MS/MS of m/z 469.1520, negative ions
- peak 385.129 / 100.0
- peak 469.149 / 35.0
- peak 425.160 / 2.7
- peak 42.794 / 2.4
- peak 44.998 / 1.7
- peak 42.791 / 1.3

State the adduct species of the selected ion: [M-H]-. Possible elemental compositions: C26H22N4O5 (+0.5 ppm), C13H29F2N4O10P (+0.7 ppm), C21H22F4N4O4 (+3.3 ppm); 161 CHNOPSFCl formulas within 5 ppm. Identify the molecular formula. C26H22N4O5. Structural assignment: COc1ccc(C2CC(c3c(O)cc(C)oc3=O)=Nc3c(C(=O)Nc4ccccc4)cnn32)cc1. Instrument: Orbitrap ID-X. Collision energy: NCE 20%.
